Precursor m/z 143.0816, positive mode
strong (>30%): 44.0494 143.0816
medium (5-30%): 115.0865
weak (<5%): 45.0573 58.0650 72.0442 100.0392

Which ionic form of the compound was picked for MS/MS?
[M+H-H2O]+
Which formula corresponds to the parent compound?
C6H12N2O3
Assigned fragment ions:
115.0865 C5H11N2O+, 45.0573 C2H7N+, 44.0494 C2H6N+
Assign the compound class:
Fatty acids and conjugates
Molecule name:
Daminozide
Which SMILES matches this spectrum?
CN(C)NC(=O)CCC(=O)O
Instrument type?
Orbitrap ID-X
Collision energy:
20% (normalized)
